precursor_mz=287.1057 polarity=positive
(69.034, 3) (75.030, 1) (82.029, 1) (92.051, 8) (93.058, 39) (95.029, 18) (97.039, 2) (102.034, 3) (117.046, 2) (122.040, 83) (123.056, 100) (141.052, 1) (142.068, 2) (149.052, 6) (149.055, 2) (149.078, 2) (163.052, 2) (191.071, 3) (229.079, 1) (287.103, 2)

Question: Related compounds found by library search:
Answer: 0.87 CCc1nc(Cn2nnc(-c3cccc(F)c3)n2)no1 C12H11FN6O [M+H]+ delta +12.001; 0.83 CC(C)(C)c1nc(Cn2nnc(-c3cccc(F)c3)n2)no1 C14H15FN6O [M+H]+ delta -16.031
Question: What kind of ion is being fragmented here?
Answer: [M+H]+
Question: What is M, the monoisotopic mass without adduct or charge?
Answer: 286.0978
Question: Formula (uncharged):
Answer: C13H11FN6O
Question: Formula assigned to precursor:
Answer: C13H12FN6O+
Question: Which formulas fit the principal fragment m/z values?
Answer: 123.056 C6H7N2O+, 95.029 C6H4F+
Question: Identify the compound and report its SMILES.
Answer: Fc1cccc(-c2nnn(Cc3noc(C4CC4)n3)n2)c1
Question: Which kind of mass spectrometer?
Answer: Bruker timsTOF Pro 2
Question: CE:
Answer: 40 eV
Question: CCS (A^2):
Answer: 168.5
